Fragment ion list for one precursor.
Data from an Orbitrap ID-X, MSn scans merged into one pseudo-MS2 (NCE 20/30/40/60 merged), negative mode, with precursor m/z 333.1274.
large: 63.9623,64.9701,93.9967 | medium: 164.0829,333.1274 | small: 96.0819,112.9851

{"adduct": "[M-H]-", "formula": "C17H22N2O3S", "smiles": "CNS(=O)(=O)C1CCN(C(=O)c2ccc3c(c2)CCC=C3)CC1"}
